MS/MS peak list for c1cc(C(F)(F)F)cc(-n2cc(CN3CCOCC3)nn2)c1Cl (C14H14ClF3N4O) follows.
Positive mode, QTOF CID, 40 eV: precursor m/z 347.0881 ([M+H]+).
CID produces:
100.076 76
163.019 5
176.031 6
178.988 20
184.997 6
196.037 15
198.053 17
205.998 23
208.014 12
212.008 20
212.069 5
232.014 100
CCS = 179.2
